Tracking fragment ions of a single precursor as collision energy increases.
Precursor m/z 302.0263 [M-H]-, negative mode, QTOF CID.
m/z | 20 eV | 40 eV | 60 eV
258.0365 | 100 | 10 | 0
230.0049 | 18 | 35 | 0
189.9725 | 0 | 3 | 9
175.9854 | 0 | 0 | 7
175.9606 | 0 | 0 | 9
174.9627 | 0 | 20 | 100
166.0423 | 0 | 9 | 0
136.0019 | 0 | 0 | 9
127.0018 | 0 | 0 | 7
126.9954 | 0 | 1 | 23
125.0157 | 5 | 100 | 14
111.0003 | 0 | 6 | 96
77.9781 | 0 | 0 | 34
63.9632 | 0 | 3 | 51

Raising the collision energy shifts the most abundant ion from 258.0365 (C11H13ClNO2S-) to 174.9627 (C6H4ClO2S-).
Molecular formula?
C12H14ClNO4S
Translate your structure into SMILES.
CC1(NS(=O)(=O)c2cc(Cl)ccc2C(=O)O)CCC1
